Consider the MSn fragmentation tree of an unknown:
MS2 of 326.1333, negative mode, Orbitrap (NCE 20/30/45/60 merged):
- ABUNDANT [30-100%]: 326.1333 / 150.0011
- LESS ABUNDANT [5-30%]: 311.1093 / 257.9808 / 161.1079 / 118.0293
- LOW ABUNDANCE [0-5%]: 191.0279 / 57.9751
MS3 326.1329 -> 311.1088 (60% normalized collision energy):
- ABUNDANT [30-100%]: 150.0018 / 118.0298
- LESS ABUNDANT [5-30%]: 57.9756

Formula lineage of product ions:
C18H20N3OS- -(CH3)-> C17H17N3OS-
Adduct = [M-H]-
Formula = C18H21N3OS
Smiles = COc1ccc(NC(=S)N2CCN(c3ccccc3)CC2)cc1
Name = N-(4-methoxyphenyl)-4-phenylpiperazine-1-carbothioamide
